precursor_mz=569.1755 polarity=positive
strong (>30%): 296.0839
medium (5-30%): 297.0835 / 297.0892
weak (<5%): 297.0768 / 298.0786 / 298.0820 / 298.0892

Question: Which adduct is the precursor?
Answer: [2M+Na]+
Question: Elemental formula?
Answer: C14H15N3OS
Question: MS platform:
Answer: Bruker timsTOF Pro 2
Question: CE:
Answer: 20 eV
Question: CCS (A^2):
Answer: 226.7
